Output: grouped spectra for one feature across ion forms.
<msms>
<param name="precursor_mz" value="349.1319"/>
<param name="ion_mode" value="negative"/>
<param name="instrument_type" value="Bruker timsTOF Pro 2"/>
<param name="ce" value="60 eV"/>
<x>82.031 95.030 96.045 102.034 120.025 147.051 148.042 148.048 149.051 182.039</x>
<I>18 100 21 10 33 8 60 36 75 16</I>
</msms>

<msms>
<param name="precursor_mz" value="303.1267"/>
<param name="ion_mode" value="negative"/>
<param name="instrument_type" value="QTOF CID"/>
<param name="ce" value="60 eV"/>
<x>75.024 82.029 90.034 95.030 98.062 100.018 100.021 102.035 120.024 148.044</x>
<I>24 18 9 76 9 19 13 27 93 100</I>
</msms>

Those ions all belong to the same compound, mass 304.1337 from 349.1319 as [M+HCOO]-, 304.1340 from 303.1267 as [M-H]-.
Empirical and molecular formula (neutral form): C15H17FN4O2
Write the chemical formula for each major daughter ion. from the [M+HCOO]- precursor, 96.045 C5H6NO-, 95.030 C6H4F-
Propose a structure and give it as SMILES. O=C(NCC1CC(O)C1)Nc1cnn(-c2ccccc2F)c1
What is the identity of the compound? 1-[1-(2-fluorophenyl)-1H-pyrazol-4-yl]-3-[(3-hydroxycyclobutyl)methyl]urea
